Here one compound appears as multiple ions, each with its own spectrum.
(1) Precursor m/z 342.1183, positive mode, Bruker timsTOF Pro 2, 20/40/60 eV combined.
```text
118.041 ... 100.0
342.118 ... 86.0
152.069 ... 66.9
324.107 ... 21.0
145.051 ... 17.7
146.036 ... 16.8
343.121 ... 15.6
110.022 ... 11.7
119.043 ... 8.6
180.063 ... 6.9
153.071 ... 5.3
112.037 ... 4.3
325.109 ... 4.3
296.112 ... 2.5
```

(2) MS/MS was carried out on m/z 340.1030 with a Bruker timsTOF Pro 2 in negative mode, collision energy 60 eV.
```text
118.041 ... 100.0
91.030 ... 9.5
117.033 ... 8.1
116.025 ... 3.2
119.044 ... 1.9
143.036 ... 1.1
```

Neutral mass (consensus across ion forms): 341.1110 from 342.1183 as [M+H]+; 341.1103 from 340.1030 as [M-H]-
formula	C14H14F3N5O2
fragments	from the [M+H]+ precursor, 324.107 C14H13F3N5O+; 152.069 C6H9F3N+; 145.051 C7H5N4+; 118.041 C6H4N3+; 110.022 C3H3F3N+
smiles	O=C(NC1CCCN(CC(F)(F)F)C1=O)c1ccc2nc[nH]c2n1
